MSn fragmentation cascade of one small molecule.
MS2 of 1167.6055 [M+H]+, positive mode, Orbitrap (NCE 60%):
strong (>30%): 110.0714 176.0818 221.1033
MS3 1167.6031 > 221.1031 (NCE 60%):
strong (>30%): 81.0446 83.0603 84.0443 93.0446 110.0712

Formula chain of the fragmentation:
C56H79N16O12+ -(C46H66N12O10)-> C10H13N4O2+
1. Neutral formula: C56H78N16O12
2. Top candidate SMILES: CCNC(=O)C1CCCN1C(=O)C(CCCN=C(N)N)NC(=O)C(CC(C)C)NC(=O)C(C)NC(=O)C(Cc1ccc(O)cc1)NC(=O)C(CO)NC(=O)C(Cc1c[nH]c2ccccc12)NC(=O)C(Cc1cnc[nH]1)NC(=O)C1CCC(=O)N1
3. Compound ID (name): Alarelin
